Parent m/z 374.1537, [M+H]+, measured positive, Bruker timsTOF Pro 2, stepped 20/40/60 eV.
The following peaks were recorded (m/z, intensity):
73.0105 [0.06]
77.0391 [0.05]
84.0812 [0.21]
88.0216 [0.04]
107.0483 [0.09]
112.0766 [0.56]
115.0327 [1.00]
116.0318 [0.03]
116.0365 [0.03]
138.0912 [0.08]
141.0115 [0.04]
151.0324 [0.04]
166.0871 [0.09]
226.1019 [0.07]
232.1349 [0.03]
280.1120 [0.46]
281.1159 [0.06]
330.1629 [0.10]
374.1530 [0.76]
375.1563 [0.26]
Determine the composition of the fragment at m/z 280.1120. C13H18N3O2S+
State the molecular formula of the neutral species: C19H23N3O3S
Which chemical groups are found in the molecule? amide, benzene ring, piperidine, thiazole
Report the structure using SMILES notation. Cc1cnc(NC(=O)C2CCN(C(=O)CCOc3ccccc3)CC2)s1
